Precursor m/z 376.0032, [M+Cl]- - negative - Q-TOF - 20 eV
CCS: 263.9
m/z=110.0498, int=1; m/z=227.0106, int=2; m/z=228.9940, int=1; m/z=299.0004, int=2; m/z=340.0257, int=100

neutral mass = 341.0334
formula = C14H13Cl2N3O3
precursor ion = C14H13Cl3N3O3-
neutral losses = ClH (hydrogen chloride) to 340.0257
smiles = N(C(=O)C(=O)N(C)c1c(C)noc1C)c1ccc(Cl)c(Cl)c1
